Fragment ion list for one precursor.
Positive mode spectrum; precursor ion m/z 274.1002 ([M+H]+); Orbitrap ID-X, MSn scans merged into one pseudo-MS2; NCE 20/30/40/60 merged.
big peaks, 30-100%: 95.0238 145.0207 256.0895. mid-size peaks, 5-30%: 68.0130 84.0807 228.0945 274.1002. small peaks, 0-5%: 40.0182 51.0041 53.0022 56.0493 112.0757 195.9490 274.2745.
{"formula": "C11H13F2N3O3", "groups": "carboxylic acid, amide, piperidine, pyrazole", "smiles": "O=C(O)C1CCCN(C(=O)c2cnn(C(F)F)c2)C1"}
